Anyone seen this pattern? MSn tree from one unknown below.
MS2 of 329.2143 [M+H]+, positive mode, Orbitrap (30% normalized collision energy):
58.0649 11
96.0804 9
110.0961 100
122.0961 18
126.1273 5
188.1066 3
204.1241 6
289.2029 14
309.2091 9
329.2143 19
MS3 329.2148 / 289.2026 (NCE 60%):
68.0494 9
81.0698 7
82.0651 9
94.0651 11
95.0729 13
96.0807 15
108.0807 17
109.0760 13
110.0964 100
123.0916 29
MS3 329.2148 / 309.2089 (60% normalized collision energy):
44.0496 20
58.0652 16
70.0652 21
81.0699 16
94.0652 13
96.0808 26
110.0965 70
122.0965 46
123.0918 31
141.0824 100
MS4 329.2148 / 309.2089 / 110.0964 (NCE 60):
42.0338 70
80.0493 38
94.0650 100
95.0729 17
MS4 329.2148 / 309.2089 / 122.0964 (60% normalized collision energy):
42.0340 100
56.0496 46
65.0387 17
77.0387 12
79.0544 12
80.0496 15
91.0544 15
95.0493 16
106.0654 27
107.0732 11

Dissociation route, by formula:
C16H27F2N4O+, minus F2H2 gives C16H25N4O+
C16H27F2N4O+, minus FH gives C16H26FN4O+, minus C9H14FN3O gives C7H12N+
C16H27F2N4O+, minus FH gives C16H26FN4O+, minus C8H14FN3O gives C8H12N+
Formula	C16H26F2N4O
Smiles	Cc1nn(C(F)F)c(C)c1CC(=O)NCCC1CCN(C)CC1
